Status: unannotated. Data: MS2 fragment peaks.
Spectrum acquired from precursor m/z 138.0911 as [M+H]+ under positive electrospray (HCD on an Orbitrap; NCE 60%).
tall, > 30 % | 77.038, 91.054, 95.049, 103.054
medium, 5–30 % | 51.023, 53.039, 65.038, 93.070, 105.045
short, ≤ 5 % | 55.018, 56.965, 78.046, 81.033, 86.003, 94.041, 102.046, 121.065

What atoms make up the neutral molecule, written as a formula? C8H11NO
Known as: m-Tyramine
Inferred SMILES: NCCc1cccc(O)c1
